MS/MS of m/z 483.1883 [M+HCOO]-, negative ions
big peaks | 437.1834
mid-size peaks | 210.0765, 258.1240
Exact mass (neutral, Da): 438.1903. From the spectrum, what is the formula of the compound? C23H26N4O5. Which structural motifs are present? amide; methoxy; benzene ring. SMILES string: CCNC(=O)CCc1nc2ccccc2n(CC(=O)Nc2cc(OC)cc(OC)c2)c1=O. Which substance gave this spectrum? 3-(4-{[(3,5-DIMETHOXYPHENYL)CARBAMOYL]METHYL}-3-OXO-3,4-DIHYDROQUINOXALIN-2-YL)-N-ETHYLPROPANAMIDE. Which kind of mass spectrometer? Orbitrap ID-X. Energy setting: NCE 15%.
